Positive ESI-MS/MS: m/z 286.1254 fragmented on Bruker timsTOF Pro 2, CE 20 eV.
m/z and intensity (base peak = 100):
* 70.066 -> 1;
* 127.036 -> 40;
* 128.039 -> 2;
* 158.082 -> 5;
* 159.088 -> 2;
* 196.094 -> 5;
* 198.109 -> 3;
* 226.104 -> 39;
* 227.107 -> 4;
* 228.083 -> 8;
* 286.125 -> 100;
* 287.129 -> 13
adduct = [M+H]+
formula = C14H17F2NO3
smiles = COC(=O)C1CN(Cc2cccc(F)c2F)CC(C)O1
